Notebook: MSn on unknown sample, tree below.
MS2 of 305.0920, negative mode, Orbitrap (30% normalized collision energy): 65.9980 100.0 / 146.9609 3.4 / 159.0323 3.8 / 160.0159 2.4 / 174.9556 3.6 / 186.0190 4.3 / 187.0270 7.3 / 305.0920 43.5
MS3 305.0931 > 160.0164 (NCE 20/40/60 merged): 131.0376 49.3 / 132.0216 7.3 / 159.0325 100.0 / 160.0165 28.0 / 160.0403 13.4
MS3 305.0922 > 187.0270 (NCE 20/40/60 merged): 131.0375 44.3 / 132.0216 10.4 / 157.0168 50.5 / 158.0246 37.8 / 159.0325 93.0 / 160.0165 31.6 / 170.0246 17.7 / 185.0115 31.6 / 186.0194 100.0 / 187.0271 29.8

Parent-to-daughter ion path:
C18H13N2O3- -(C9H9N2)-> C9H4O3-
C18H13N2O3- -(C8H8N)-> C10H5NO3-
{"adduct": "[M-H]-", "formula": "C18H14N2O3", "name": "Tyrphostin AG 528", "smiles": "N#CC(=Cc1ccc(O)c(O)c1)C(=O)N1CCc2ccccc21"}
